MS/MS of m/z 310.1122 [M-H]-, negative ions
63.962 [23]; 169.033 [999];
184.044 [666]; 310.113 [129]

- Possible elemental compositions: C15H21NO4S (+1.1 ppm), C15H19ClFN3O (-1.9 ppm), C8H18F5N5S (-2.7 ppm), C8H16ClF2N9 (+3.1 ppm), C12H19F2NO6 (+4.6 ppm); 18 CHNOPSFCl formulas within 5 ppm
- Based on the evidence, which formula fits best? C15H21NO4S
- Which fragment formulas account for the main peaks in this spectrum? 184.044 C8H10NO2S-, 169.033 C8H9O2S-
- Chemotaxonomic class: Benzene and substituted derivatives / Benzenesulfonamides
- Any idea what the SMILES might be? N(C1(C(=O)O)CCCCC1)S(=O)(=O)c1cc(C)ccc1C
- MS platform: Orbitrap ID-X
- Energy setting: 30% (normalized)
